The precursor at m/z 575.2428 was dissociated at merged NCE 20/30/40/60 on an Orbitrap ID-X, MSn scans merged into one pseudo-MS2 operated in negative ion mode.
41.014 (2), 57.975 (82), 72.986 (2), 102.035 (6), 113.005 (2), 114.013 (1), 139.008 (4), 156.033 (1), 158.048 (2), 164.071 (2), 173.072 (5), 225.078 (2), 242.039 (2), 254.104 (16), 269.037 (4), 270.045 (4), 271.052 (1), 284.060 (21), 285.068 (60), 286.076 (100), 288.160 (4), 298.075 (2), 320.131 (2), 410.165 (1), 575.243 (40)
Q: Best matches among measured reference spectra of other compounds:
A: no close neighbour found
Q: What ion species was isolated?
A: [M-H]-
Q: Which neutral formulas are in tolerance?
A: C19H38F2N8O8S (-0.1 ppm), C30H36N6O4S (-3.1 ppm), C21H35F6N8O2P (-4.2 ppm); 249 CHNOPSFCl formulas within 5 ppm
Q: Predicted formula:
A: C30H36N6O4S
Q: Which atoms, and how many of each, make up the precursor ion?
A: C30H35N6O4S-
Q: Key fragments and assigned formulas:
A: 286.076 C13H12N5OS-, 284.060 C13H10N5OS-, 254.104 C13H12N5O-
Q: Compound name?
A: IL-15-IN-1
Q: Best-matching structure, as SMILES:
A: CCOC(=O)c1cccc(NC(=O)CCCCCCCSc2nnc(Cc3nn(C)c(=O)c4ccccc34)n2C)c1
